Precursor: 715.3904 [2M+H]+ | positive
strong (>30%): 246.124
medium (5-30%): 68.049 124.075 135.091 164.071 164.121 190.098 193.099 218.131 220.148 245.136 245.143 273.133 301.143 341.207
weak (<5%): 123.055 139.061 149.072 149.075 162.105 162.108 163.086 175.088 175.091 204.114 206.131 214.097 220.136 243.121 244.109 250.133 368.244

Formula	C17H23N7O2
Fragments	246.124 C13H16N3O2+; 193.099 C10H13N2O2+; 190.098 C10H12N3O+; 135.091 C8H11N2+; 68.049 C4H6N+
Smiles	C1(N2C(=O)CC(C(=O)NCc3cnnn3C)C2c2cnn(C)c2C)CC1
Instrument	Bruker timsTOF Pro 2
Collision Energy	60 eV
Ccs	265.5
